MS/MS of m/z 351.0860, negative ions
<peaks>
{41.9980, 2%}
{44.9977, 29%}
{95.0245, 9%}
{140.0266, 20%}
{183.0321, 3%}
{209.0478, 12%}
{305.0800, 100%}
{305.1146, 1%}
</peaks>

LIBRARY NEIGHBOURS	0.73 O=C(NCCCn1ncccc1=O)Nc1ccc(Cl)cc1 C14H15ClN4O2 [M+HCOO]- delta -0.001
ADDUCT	[M+HCOO]-
NEUTRAL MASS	306.0884
FORMULA	C14H15ClN4O2
NEUTRAL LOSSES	CH2O2 (formic acid from the adduct) to 305.0800
DIAGNOSTIC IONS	41.9980 = cyanate
SMILES	O=c1cccnn1CCNC(=O)Nc1cccc(Cl)c1C
INSTRUMENT	Orbitrap ID-X
COLLISION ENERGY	15% (normalized)
